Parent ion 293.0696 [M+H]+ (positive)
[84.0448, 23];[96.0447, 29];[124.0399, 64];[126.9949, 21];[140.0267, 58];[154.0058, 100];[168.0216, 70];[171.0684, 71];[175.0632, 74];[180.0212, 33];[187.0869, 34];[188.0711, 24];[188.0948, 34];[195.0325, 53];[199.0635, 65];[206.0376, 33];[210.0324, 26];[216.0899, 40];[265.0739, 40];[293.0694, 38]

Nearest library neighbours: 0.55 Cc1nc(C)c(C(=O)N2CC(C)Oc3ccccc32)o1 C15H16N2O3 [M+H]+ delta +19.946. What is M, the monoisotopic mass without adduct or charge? 292.0615. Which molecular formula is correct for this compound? C14H13ClN2O3. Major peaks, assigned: 265.0739 C13H14ClN2O2+; 216.0899 C12H12N2O2+; 188.0948 C11H12N2O+; 187.0869 C11H11N2O+; 168.0216 C8H7ClNO+; 154.0058 C7H5ClNO+; 140.0267 C7H7ClN+; 124.0399 C6H6NO2+. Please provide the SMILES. Cc1nc(C)c(C(=O)N2CCOc3ccc(Cl)cc32)o1. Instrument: Bruker timsTOF Pro 2. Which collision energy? 40 eV. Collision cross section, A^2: 162.1.
